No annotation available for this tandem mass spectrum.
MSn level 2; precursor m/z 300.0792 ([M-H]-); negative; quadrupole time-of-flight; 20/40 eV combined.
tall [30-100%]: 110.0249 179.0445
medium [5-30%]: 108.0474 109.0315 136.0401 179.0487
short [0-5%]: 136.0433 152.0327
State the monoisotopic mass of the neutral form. 301.0863
Formula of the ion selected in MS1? C15H11FN3O3-
Product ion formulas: 136.0401 C7H6NO2-; 110.0249 C5H4NO2-
Give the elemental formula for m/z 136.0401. C7H6NO2-
Fragment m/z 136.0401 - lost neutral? C8H5FN2O
State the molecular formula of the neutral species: C15H12FN3O3
Sum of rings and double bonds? 11
Any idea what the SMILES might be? CC(NC(=O)c1ccoc1)c1nc(-c2cccc(F)c2)no1
